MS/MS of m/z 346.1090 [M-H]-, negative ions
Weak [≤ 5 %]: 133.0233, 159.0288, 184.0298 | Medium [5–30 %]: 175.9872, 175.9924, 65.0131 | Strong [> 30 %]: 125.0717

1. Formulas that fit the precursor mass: C14H17N7O2S (-0.5 ppm), C10H17N7O7 (-7.7 ppm), C11H18ClF4N5O (+7.7 ppm); 76 CHNOPSFCl formulas within 10 ppm
2. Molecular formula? C14H17N7O2S
3. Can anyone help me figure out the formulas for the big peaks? 65.0131 C3HN2-
4. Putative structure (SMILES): n1nn(C)cc1-c1noc(Cc2csc(NC(=O)C(C)(C)C)n2)n1
5. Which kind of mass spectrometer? Bruker timsTOF Pro 2
6. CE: 60 eV
7. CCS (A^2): 207.2
